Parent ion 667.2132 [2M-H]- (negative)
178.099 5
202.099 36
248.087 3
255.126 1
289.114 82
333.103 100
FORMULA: C15H18N4O3S
PRECURSOR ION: C30H35N8O6S2-
SMILES: O=C(O)c1csc(CCNC(=O)c2ccnn2C2CCCC2)n1
INSTRUMENT: Bruker timsTOF Pro 2
COLLISION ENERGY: stepped 20/40/60 eV
CCS: 255.8
